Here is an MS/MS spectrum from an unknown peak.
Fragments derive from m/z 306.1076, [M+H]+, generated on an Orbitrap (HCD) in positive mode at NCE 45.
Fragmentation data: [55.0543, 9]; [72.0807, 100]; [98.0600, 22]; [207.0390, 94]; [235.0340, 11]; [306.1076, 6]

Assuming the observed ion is [M+H]+, M is 306.1076 - 1.0073 = 305.1003 Da.
Candidates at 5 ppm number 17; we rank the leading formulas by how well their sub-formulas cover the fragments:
C9H16ClN7O3 0.0 ppm, 100%
C10H19F3NO4P -0.2 ppm, 100%
C9H15F4N3O4 +1.5 ppm, 100%
C15H16FN3OS +1.7 ppm, 100%
C9H16ClN7O3 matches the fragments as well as C15H16FN3OS; still, the formula is C15H16FN3OS (+1.7 ppm, RDBE 9).
Which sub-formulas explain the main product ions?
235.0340 C11H8FN2OS+, loss of pyrrolidine (C4H9N)
207.0390 C10H8FN2S+, loss of C5H9NO
98.0600 C5H8NO+, loss of C10H9FN2S
72.0807 C4H10N+, loss of C11H7FN2OS
55.0543 C4H7+, loss of C11H10FN3OS
The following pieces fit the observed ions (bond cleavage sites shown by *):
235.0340 *C(=O)Cc1csc(Nc2ccc(F)cc2)n1
207.0390 *Cc1csc(Nc2ccc(F)cc2)n1
98.0600 *C(=O)N1CCCC1
72.0807 *N1CCCC1
Record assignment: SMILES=C(C(=O)N1CCCC1)c1csc(Nc2ccc(F)cc2)n1; formula=C15H16FN3OS
